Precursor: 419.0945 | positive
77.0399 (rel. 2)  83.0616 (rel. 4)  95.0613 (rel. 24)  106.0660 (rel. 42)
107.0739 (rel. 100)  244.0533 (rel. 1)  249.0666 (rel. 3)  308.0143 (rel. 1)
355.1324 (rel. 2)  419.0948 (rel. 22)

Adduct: [M+H]+
Neutral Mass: 418.0866
Candidate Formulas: C19H19ClN4O3S (+1.4 ppm), C18H20F2O7S (-6.1 ppm), C14H15N10O2PS (+8.2 ppm), C13H24ClN2O9P (-8.5 ppm), C19H18N2O7S (+9.0 ppm); 265 CHNOPSFCl formulas within 10 ppm
Formula: C19H19ClN4O3S
Fragments: 107.0739 C7H9N+; 106.0660 C7H8N+; 95.0613 C5H7N2+; 83.0616 C4H7N2+
Smiles: c1cccc(N(C)S(=O)(=O)c2ccc(Cl)c(C(=O)NCc3c[nH]nc3C)c2)c1
Instrument: Bruker timsTOF Pro 2
Collision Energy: 20/40/60 eV combined
Ccs: 187.1
